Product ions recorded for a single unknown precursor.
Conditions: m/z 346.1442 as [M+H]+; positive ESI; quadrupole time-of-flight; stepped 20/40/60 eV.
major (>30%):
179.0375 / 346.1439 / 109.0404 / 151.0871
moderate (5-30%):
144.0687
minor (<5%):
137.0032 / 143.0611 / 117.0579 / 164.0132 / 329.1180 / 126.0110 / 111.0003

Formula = C17H20ClN5O
Smiles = Cc1cc(C(=O)NCc2nc3cc(Cl)ccc3n2C)nn1C(C)C
